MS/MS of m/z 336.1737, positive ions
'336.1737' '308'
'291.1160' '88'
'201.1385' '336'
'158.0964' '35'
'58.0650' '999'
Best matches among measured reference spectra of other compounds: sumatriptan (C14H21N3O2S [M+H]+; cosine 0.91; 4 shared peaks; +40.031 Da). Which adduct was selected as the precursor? [M+H]+. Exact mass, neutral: 335.1667. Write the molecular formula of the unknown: C17H25N3O2S. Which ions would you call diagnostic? 58.0650 = dimethyliminium. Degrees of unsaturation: 7. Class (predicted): Indoles and derivatives / Tryptamines and derivatives. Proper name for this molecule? Almotriptan. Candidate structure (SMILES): CN(C)CCc1c[nH]c2ccc(CS(=O)(=O)N3CCCC3)cc12. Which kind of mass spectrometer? Orbitrap ID-X. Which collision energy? NCE 20.
